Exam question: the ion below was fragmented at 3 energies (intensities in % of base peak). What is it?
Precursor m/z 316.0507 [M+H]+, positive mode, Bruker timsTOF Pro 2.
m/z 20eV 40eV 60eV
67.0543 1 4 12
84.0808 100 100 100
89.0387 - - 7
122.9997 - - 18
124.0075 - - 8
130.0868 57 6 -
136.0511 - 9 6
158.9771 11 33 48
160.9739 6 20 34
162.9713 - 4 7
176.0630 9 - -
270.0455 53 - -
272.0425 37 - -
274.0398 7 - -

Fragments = 270.0455 C13H14Cl2NO+, 158.9771 C7H5Cl2+, 130.0868 C6H12NO2+, 122.9997 C7H4Cl+, 84.0808 C5H10N+, 67.0543 C5H7+
Formula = C14H15Cl2NO3
Smiles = O=C(Cc1ccc(Cl)c(Cl)c1)NC1(C(=O)O)CCCC1
